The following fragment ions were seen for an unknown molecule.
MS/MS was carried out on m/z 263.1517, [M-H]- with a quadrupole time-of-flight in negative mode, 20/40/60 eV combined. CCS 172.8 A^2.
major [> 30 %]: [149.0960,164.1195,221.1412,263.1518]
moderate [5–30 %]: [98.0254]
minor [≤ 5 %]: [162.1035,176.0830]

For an [M-H]- ion, the uncharged species has mass 263.1517 + 1.0073 = 264.1590 Da.
Mass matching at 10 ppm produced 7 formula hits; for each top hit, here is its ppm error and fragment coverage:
C13H20N4O2 +1.3 ppm, 100%
C10H21FN4O3 -3.0 ppm, 59%
C8H21ClN8 +4.6 ppm, 80%
C11H25N2O3P -4.9 ppm, 83%
C12H25ClN2O2 -5.6 ppm, 80%
Result: C13H20N4O2 explains the most MS/MS signal at +1.3 ppm, RDBE 6.
Working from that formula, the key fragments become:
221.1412 C11H17N4O-, loss of ketene (C2H2O)
164.1195 C9H14N3-, loss of C4H5NO2
162.1035 C9H12N3-, loss of C4H7NO2
98.0254 C4H4NO2-, loss of C9H15N3
Assign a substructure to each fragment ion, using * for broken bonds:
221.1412 *NCC(=O)Nc1cc(C2CCCC2)nn1C
164.1195 *Nc1cc(C2CCCC2)nn1C
162.1035 *Nc1cc(C2CCCC2)nn1C
98.0254 *C(=O)CNC(C)=O
Solution: N-(3-cyclopentyl-1-methyl-1H-pyrazol-5-yl)-2-acetamidoacetamide (C13H20N4O2), SMILES CC(=O)NCC(=O)Nc1cc(C2CCCC2)nn1C.
